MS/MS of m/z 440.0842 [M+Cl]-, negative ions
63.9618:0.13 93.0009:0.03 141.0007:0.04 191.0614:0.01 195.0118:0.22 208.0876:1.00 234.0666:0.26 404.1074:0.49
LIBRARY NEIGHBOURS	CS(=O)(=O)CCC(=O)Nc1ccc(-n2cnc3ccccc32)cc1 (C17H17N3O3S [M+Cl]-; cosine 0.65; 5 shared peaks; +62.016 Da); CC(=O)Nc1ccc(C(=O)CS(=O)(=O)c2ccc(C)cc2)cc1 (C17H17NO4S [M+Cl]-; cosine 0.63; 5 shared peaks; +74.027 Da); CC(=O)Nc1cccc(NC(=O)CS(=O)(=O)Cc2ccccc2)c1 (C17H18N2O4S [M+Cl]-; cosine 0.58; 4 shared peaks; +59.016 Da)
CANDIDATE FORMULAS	C22H19N3O3S (+0.2 ppm), C14H20F5N3O3S (+0.6 ppm), C16H22Cl2FN5O2 (+3.3 ppm); 85 CHNOPSFCl formulas within 5 ppm
FORMULA	C22H19N3O3S
GROUPS	amide, sulfone, benzene ring, imidazole
SMILES	CCS(=O)(=O)c1ccccc1C(=O)Nc1ccccc1-c1nc2ccccc2[nH]1
INSTRUMENT	Orbitrap ID-X, MSn scans merged into one pseudo-MS2
COLLISION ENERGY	NCE 15/20/40/60 merged
